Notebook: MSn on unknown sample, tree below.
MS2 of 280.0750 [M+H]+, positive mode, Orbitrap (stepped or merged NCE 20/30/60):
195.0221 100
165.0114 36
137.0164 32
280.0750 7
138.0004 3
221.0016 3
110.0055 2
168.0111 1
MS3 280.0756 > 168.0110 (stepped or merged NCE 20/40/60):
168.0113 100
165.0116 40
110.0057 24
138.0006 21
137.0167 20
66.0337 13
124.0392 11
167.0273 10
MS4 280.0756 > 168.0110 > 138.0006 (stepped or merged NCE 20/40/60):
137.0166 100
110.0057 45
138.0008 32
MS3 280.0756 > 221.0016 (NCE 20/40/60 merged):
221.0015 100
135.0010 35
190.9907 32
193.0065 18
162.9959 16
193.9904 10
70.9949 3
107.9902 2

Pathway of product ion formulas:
C12H14N3O3S+ -(C3H9N)-> C9H5N2O3S+
formula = C12H13N3O3S
smiles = CC(C)NC(=O)Nc1nc2cc3c(cc2s1)OCO3
